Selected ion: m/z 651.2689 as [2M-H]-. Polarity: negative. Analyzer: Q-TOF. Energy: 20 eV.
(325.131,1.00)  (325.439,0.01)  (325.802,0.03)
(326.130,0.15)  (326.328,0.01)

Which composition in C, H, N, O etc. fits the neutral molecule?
C17H18N4O3
